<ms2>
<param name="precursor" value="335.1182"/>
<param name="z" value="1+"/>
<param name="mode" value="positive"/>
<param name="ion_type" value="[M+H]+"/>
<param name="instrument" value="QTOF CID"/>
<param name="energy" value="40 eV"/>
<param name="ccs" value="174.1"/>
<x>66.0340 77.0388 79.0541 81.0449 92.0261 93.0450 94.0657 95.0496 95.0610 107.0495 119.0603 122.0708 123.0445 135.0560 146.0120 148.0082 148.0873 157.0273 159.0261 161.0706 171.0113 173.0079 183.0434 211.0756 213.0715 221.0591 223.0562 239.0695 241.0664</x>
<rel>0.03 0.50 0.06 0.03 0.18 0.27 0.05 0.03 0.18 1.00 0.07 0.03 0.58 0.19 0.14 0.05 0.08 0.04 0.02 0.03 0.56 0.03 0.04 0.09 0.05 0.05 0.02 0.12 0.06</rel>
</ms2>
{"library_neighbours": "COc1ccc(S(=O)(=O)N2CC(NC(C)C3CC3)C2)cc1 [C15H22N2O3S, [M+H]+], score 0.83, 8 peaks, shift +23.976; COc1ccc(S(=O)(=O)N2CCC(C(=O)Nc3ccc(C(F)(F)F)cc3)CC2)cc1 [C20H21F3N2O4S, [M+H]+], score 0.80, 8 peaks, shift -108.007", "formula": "C15H18N4O3S", "fragments": "171.0113 C7H7O3S+, 107.0495 C7H7O+, 95.0610 C5H7N2+, 93.0450 C5H5N2+, 77.0388 C6H5+", "diagnostic_ions": "77.0388 = phenyl", "smiles": "COc1ccc(S(=O)(=O)N2CC(NCc3cncnc3)C2)cc1"}
